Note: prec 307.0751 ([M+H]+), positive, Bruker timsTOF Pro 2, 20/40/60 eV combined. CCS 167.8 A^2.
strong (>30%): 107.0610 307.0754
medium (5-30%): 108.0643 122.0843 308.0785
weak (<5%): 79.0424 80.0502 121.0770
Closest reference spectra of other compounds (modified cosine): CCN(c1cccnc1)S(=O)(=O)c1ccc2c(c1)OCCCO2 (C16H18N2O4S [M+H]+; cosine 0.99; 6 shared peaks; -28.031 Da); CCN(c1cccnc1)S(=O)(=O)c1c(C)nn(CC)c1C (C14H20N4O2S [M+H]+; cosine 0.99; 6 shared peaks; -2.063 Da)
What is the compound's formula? C14H14N2O4S
Molecular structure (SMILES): N(CC)(c1cccnc1)S(=O)(=O)c1ccc2c(c1)OCO2
Record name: N-ethyl-N-(pyridin-3-yl)-1,3-dioxaindane-5-sulfonamide
